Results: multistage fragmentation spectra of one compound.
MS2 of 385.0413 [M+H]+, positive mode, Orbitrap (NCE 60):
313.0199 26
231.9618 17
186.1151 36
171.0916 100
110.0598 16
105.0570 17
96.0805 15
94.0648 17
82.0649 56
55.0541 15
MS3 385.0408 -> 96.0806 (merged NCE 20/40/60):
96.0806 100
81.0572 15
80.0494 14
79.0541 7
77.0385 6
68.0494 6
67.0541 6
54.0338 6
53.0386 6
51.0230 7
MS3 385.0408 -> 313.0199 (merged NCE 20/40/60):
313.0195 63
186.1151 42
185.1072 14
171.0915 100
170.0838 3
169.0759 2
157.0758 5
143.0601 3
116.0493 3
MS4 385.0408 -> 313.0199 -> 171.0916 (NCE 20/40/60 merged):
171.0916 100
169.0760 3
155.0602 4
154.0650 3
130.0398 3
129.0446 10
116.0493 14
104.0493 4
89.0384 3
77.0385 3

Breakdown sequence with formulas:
C15H18IN2O2+ -(C9H8INO2)-> C6H10N+
C15H18IN2O2+ -(C3H4O2)-> C12H14IN2+ -(CH3I)-> C11H11N2+
{"formula": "C15H17IN2O2", "smiles": "O=C1C(N2CCOCC2)=CCCN1c1ccc(I)cc1"}
